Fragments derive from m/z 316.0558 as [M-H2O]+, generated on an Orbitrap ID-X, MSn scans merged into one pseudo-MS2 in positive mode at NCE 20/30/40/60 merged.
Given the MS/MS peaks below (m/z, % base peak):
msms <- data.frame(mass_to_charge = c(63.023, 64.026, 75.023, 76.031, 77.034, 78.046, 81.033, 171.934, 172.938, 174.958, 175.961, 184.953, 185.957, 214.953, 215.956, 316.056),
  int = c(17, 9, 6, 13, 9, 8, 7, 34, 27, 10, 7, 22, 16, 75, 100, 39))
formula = C15H15ClN4OS
smiles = Cc1ccc(NC(=S)NNC(=O)Nc2ccc(Cl)cc2)cc1
